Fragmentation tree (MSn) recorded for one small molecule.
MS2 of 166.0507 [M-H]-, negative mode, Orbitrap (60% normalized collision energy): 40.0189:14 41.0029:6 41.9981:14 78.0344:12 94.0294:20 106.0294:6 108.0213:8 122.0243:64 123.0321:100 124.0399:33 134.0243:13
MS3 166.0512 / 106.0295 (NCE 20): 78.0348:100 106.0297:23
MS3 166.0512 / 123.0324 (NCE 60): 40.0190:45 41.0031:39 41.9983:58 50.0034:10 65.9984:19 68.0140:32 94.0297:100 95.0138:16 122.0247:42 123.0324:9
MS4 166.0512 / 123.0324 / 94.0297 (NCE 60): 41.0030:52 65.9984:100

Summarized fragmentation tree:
C8H8NO3-, minus C2H4O2 gives C6H4NO-
C8H8NO3-, minus C2H3O gives C6H5NO2-, minus CHO gives C5H4NO-
MolecularFormula:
C8H9NO3
Likely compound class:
Benzenoids > Benzene and substituted derivatives > Anilides
Q: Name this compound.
3-Hydroxyacetaminophen
What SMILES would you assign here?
CC(=O)Nc1ccc(O)c(O)c1
